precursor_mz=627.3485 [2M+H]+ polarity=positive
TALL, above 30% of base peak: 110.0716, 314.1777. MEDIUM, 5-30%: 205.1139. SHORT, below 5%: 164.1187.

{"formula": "C17H20FN5", "rdbe": "10", "smiles": "CC(C)C(NCc1cc(C#N)ccc1F)c1nnc2n1CCC2", "instrument": "Bruker timsTOF Pro 2", "collision_energy": "40 eV", "ccs": "232.7"}
